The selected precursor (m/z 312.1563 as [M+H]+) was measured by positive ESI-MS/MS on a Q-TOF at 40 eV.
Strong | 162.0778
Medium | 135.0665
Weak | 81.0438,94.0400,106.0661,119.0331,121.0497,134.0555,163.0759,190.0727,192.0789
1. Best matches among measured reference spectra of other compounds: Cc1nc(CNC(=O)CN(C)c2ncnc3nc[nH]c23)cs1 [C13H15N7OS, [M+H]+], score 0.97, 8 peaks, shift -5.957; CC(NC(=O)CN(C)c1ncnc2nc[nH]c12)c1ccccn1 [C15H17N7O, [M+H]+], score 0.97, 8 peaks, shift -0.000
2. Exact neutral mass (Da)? 311.1495
3. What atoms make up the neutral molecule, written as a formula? C15H17N7O
4. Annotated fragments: 162.0778 C7H8N5+
5. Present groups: amide; pyridine; imidazole; pyrimidine
6. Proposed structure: CN(CC(=O)NCCc1ccccn1)c1ncnc2nc[nH]c12
